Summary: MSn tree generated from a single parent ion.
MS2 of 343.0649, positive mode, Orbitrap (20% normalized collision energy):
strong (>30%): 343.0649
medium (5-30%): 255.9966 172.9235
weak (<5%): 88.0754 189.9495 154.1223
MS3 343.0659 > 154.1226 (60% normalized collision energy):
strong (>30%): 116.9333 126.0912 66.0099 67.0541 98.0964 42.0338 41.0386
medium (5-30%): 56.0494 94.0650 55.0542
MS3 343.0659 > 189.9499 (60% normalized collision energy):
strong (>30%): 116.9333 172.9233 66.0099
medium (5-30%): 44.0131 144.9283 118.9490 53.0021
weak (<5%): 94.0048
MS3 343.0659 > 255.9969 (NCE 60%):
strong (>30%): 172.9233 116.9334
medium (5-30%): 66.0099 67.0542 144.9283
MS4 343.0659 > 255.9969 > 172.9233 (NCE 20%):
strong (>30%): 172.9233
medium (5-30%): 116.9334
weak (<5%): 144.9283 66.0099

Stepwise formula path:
C14H20BrN2O3+ -(C5H4BrNO2)-> C9H16NO+
C14H20BrN2O3+ -(C9H15NO)-> C5H5BrNO2+
C14H20BrN2O3+ -(C4H9NO)-> C10H11BrNO2+ -(C5H9N)-> C5H2BrO2+
1. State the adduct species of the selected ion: [M+H]+
2. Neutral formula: C14H19BrN2O3
3. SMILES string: O=C(NCC1(N2CCOCC2)CCC1)c1ccc(Br)o1
